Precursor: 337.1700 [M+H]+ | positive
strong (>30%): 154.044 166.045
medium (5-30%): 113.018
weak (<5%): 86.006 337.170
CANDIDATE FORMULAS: C16H24N4O2S (+2.2 ppm), C13H22F6N2O (-2.7 ppm), C15H28O6S (+6.1 ppm), C13H20N8O3 (-9.3 ppm); 43 CHNOPSFCl formulas within 10 ppm
FORMULA: C16H24N4O2S
PRECURSOR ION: C16H25N4O2S+
FRAGMENTS: 166.045 C7H8N3S+; 154.044 C6H8N3S+
GROUPS: secondary amine; imidazole
SMILES: n1c(C)sc2nc(C)c(CNC3CCOC4(CCOCC4)C3)n12
INSTRUMENT: Bruker timsTOF Pro 2
COLLISION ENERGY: 40 eV
CCS: 184.9
